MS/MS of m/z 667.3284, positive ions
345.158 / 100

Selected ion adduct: [2M+Na]+. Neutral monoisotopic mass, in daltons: 322.1693. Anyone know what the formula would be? C17H23FN2O3. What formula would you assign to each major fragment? 345.158 C17H23FN2NaO3+. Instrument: Bruker timsTOF Pro 2. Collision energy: stepped 20/40/60 eV. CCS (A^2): 258.8.
